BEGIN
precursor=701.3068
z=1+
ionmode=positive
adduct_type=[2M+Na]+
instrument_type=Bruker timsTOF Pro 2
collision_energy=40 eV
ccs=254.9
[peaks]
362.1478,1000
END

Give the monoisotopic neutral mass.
339.1583
Which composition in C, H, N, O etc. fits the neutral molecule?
C19H21N3O3
Which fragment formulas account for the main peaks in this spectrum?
362.1478 C19H21N3NaO3+
